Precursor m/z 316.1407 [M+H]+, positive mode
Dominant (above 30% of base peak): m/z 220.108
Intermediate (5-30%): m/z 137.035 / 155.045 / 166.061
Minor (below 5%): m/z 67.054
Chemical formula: C15H17N5O3
Note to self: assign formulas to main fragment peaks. 220.108 C11H14N3O2+; 166.061 C7H8N3O2+; 137.035 C6H5N2O2+
Structural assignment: Cn1nc(C(=O)N2CCCC(Oc3cccnn3)C2)ccc1=O
Instrument: Orbitrap ID-X
Energy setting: 20% (normalized)
